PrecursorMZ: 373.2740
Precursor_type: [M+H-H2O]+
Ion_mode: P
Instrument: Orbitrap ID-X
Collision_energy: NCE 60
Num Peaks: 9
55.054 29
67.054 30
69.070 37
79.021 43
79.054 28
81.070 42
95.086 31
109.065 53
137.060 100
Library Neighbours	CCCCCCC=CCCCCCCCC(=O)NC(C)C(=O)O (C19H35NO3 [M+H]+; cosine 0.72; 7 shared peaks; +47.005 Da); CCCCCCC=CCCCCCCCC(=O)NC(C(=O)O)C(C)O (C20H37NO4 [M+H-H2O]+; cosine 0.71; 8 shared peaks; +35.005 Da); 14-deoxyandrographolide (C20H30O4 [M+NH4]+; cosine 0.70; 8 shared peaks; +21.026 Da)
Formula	C24H38O4
Fragments	137.060 C8H9O2+, 109.065 C7H9O+, 95.086 C7H11+, 81.070 C6H9+, 69.070 C5H9+
Rdbe	6
Np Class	Terpenoids; Meroterpenoids; Prenyl quinone meroterpenoids
Smiles	COC1=C(OC)C(=O)C(C)C(CC=C(C)CCC=C(C)CCC=C(C)C)C1O
Name	antroquinonol
Main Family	Polyporaceae
